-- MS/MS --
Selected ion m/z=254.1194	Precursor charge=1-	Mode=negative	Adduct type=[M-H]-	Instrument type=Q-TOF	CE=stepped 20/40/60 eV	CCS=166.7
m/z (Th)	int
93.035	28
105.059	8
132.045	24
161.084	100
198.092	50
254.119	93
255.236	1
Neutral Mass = 255.1259
Precursor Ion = C16H16NO2-
Formula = C16H17NO2
Rdbe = 9
Smiles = CCC(=O)Nc1cccc(COc2ccccc2)c1
